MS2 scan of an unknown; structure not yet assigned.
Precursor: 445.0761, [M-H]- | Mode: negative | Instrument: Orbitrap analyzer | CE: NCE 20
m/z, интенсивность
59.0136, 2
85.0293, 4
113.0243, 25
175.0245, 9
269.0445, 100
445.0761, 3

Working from [M-H]-: M = 445.0761 + 1.0073 = 446.0834 Da.
The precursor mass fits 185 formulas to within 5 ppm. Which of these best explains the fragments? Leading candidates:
C14H15FN6O10 0.0 ppm, 100%
C20H21F3O4S2 +0.1 ppm, 100%
C18H10N10O5 -0.4 ppm, 100%
C21H18O11 -3.4 ppm, 100%
Parsimony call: C21H18O11 (-3.4 ppm, RDBE 13) beats C18H10N10O5, which covers the fragments equally but needs more heteroatom kinds.
Main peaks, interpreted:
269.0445 C15H9O5-, loss of an anhydro-hexuronic acid (C6H8O6)
175.0245 C6H7O6-, loss of C15H10O5; glucuronate minus water
113.0243 C5H5O3-, loss of C16H12O8; hexuronic-acid or hexose ring fragment
85.0293 C4H5O2-, loss of C17H12O9
Q: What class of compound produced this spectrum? Flavonoid glycosides
Where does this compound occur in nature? Scutellaria baicalensis, Scutellaria lateriflora and others
Top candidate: Baicalin, C21H18O11, SMILES O=C(O)C1OC(Oc2cc3oc(-c4ccccc4)cc(=O)c3c(O)c2O)C(O)C(O)C1O
